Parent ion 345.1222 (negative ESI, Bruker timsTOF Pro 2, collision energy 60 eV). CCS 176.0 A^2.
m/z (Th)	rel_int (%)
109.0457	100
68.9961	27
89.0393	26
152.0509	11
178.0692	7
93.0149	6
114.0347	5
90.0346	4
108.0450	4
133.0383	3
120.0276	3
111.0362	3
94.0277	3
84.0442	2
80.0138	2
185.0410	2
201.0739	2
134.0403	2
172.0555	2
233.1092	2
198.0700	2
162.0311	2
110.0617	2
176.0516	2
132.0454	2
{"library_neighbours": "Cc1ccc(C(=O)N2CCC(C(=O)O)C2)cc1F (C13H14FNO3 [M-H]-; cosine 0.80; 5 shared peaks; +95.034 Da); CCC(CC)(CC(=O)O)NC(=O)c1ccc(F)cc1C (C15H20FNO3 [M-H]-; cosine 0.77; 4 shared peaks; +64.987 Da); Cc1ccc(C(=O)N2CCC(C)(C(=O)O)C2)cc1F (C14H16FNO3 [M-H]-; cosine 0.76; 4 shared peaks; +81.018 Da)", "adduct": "[M-H]-", "neutral_mass": "346.1304", "candidate_formulas": "C19H17F3N2O (+0.5 ppm), C16H18F4N2O2 (-2.8 ppm), C15H24Cl2N4O (-9.4 ppm); 78 CHNOPSFCl formulas within 10 ppm", "formula": "C16H18F4N2O2", "precursor_ion": "C16H17F4N2O2-", "smiles": "CC(=O)N1CC(NC(=O)c2cc(F)ccc2C)CCC1C(F)(F)F"}
